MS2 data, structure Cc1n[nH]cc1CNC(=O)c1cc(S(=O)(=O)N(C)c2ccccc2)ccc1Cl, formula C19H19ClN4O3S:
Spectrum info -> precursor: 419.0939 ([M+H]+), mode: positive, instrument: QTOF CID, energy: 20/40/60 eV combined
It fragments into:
| m/z | rel. int. | ion |
|---|---|---|
| 77.040 | 2 | C6H5+ |
| 83.062 | 4 | C4H7N2+ |
| 95.061 | 24 | C5H7N2+ |
| 106.066 | 42 | C7H8N+ |
| 107.074 | 100 | C7H9N+ |
| 249.067 | 3 |  |
| 419.095 | 22 | C19H20ClN4O3S+ |
